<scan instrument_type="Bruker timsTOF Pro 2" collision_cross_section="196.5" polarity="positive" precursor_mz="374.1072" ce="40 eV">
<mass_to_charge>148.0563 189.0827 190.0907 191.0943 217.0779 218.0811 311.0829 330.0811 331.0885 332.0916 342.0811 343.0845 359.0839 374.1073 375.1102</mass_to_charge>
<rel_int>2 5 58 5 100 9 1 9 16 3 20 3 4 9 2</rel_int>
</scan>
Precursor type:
[M+H]+
Identify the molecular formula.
C19H17ClFN3O2
Which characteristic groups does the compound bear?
amide; methoxy; benzene ring; pyrazole; aryl fluoride; aryl chloride
Structure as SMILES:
COc1ccc(Cl)cc1NC(=O)c1ccc(-n2nc(C)cc2C)c(F)c1
Which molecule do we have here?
N-(5-chloro-2-methoxyphenyl)-4-(3,5-dimethyl-1H-pyrazol-1-yl)-3-fluorobenzamide
